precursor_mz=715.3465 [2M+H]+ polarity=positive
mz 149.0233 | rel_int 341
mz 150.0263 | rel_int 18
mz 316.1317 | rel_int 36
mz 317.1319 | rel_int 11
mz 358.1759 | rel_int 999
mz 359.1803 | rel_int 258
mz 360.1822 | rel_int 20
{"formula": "C19H23N3O4", "groups": "amide; alcohol; benzene ring; pyrrolidine; pyrazole", "smiles": "CC(C)n1cc(C2CN(C(=O)c3ccc4c(c3)OCO4)CC2CO)cn1", "instrument": "Bruker timsTOF Pro 2", "collision_energy": "stepped 20/40/60 eV", "ccs": "278.9"}
